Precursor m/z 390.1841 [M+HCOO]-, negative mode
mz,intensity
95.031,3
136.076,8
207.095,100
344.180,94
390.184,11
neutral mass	345.1853
formula	C19H24FN3O2
neutral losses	CH2O2 (formic acid from the adduct) to 344.180
smiles	C1CCC1(NC(=O)NC1CC(=O)N(C2CC2C)C1)c1cccc(F)c1
instrument	Bruker timsTOF Pro 2
collision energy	stepped 20/40/60 eV
ccs	198.5
